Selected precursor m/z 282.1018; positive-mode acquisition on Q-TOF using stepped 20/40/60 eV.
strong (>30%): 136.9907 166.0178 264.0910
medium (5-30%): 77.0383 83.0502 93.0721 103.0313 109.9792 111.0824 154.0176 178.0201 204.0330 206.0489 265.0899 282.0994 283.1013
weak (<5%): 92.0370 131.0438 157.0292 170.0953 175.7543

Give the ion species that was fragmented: [M+H]+. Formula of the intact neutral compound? C13H16ClN3O2. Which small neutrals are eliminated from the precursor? H2O (water) to 264.0910. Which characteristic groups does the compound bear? alcohol, nitrile, pyridine, pyrrolidine, aryl chloride. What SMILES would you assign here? N#Cc1cnc(N2CCC(C(CO)CO)C2)c(Cl)c1.
